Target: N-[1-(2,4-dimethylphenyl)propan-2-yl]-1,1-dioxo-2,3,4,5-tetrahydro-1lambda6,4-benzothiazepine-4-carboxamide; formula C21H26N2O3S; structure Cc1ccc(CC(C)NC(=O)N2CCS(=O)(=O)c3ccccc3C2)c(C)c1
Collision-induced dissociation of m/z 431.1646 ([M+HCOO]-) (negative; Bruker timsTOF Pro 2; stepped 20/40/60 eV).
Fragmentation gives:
77.039:2 130.066:3 132.082:45 196.044:76 321.197:8 385.158:100 431.165:2
Collision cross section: 195.4
